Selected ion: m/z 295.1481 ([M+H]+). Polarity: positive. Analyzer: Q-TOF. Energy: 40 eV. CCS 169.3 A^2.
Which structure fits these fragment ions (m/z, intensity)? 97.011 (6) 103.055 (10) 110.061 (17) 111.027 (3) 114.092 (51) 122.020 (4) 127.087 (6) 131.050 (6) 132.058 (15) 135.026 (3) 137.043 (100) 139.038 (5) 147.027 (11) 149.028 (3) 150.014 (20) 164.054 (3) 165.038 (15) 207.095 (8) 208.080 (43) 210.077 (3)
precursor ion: C15H23N2O2S+
formula: C15H22N2O2S
groups: amide, thiophene
smiles: Cc1ccc(C2CC2C(=O)NCCNC(=O)C(C)C)s1
name: 2-methyl-N-(2-{[2-(5-methylthiophen-2-yl)cyclopropyl]formamido}ethyl)propanamide
